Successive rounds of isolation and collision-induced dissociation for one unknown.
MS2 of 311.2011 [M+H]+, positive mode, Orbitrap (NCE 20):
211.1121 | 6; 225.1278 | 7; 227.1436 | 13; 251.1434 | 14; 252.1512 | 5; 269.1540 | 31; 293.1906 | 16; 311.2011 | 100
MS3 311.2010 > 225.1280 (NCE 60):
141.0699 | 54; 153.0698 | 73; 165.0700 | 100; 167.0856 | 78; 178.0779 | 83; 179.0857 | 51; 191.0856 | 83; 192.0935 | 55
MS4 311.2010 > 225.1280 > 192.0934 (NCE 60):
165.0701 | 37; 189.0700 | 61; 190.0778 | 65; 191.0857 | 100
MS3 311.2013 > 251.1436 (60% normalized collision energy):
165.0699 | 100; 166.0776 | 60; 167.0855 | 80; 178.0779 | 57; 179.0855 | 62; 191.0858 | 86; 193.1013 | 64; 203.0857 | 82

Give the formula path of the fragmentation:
C21H27O2+ -(C5H10O)-> C16H17O+ -(CH5O)-> C15H12+
C21H27O2+ -(C3H8O)-> C18H19O+
1. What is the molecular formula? C21H26O2
2. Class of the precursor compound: Steroids and steroid derivatives / Estrane steroids
3. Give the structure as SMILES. C=CCC1(O)CCC2C3CCC4=CC(=O)CCC4=C3C=CC21C
4. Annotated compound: Altrenogest
